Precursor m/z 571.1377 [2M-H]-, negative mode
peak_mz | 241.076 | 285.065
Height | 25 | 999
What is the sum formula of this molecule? C12H15ClN2O4. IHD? 6. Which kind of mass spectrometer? Bruker timsTOF Pro 2. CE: 20 eV. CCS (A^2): 220.6.
